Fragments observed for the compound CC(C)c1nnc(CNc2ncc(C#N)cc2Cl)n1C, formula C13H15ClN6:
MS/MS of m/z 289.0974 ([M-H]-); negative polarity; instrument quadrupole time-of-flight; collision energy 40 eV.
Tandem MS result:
[116.026,100.0] C6H2N3-
[128.023,14.8] C7H2N3-
[142.041,7.6]
[158.059,4.1]
[195.042,22.1]
[274.070,4.0] C12H11ClN6-
[289.094,3.8] C13H14ClN6-
Collision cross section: 169.9
